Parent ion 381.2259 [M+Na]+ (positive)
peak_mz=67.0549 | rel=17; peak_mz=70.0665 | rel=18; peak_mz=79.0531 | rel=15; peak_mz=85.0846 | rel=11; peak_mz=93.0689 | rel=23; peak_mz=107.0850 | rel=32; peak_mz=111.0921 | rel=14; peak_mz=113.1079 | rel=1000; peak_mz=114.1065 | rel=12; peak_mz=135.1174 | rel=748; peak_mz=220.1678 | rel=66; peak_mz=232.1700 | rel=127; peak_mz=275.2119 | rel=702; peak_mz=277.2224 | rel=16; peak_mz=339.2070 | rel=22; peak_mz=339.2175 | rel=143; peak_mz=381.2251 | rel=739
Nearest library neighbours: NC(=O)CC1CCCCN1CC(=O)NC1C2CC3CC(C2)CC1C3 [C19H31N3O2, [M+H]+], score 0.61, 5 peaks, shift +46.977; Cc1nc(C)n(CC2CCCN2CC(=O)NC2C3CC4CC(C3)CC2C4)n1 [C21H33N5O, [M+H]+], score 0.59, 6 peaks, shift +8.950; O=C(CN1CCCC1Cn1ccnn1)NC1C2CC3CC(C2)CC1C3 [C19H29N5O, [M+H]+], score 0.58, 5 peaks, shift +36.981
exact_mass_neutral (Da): 358.2369
Formula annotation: C20H30N4O2
What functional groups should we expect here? amide; tertiary amine
Molecular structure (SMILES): Cc1nc(CN2CCCN(C(=O)C3C4CC5CC(C4)CC3C5)CC2)no1
Which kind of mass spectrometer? Bruker timsTOF Pro 2
Collision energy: stepped 20/40/60 eV
Collision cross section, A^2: 194.6
